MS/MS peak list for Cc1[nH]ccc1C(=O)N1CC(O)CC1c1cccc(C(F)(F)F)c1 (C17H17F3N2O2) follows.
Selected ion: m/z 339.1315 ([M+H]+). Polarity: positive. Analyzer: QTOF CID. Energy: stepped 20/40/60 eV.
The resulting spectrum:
m/e | I % | annotation
---: | ---: | ---:
80.0499 | 5 | C5H6N+
86.0239 | 7 | C3H4NO2+
108.0447 | 100 | C6H6NO+
133.0451 | 3 | C9H6F+
153.0511 | 6 | C9H7F2+
173.0580 | 5 | C9H8F3+
177.0516 | 7 | 
197.0574 | 3 | C11H8F3+
258.0743 | 2 | C12H11F3NO2+
339.1325 | 63 | C17H18F3N2O2+
